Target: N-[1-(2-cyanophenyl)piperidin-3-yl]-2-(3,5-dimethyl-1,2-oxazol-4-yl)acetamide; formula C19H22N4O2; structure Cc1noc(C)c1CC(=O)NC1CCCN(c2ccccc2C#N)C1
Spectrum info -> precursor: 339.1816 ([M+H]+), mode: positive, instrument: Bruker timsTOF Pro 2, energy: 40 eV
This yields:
S [over 30%]: m/z 185.1081 [C12H13N2+]
M [5 to 30%]: m/z 84.0817 [C5H10N+] 110.0607 [C6H8NO+] 129.0455 [C8H5N2+] 131.0615 [C8H7N2+] 144.0745 157.0776 [C10H9N2+] 167.0733 [C12H9N+] 168.0814 [C12H10N+] 221.1294 [C12H17N2O2+]
W [up to 5%]: m/z 130.0659 [C9H8N+] 143.0676 156.0686 [C10H8N2+] 156.0816 [C11H10N+] 158.0896 180.1025 [C10H14NO2+] 183.0922 [C12H11N2+]
